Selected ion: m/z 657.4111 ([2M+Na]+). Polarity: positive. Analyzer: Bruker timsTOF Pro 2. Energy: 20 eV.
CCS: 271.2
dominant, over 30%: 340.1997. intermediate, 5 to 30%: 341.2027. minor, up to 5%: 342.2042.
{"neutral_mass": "317.2103", "formula": "C18H27N3O2", "precursor_ion": "C36H54N6NaO4+"}
